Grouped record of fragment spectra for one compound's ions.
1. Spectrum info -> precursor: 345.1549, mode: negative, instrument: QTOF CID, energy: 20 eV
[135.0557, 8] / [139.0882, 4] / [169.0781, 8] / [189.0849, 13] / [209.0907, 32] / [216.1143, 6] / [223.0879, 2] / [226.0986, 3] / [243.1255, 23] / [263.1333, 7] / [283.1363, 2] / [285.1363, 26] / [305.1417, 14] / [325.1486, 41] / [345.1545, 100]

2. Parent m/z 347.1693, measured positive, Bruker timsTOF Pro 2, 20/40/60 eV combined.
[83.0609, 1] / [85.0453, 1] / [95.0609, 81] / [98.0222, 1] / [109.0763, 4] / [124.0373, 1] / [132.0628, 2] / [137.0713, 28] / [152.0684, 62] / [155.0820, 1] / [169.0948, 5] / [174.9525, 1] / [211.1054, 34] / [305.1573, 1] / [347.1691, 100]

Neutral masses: 346.1622 from 345.1549 as [M-H]-, 346.1620 from 347.1693 as [M+H]+.
{"formula": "C15H21F3N4O2", "fragments": "from the [M+H]+ precursor, 211.1054 C8H14F3N2O+; 169.0948 C6H12F3N2+; 152.0684 C6H9F3N+; 137.0713 C7H9N2O+; 95.0609 C5H7N2+", "smiles": "C1(NC(C)=O)CCC(C(F)(F)F)N(C(=O)CCc2ccnn2C)C1"}
